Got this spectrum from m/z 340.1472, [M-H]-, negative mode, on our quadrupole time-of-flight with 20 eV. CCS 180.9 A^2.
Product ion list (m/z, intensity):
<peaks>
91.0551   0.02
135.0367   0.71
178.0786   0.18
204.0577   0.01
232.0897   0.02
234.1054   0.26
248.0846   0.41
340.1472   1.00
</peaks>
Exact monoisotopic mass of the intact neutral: 341.1540
How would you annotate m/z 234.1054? C12H13FN3O-
What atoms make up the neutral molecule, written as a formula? C19H20FN3O2
Groups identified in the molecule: amide, aniline nitrogen, nitrile, benzene ring, aryl fluoride
Output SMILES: C(=O)(NCCNc1cccc(F)c1C#N)C(C)OCc1ccccc1
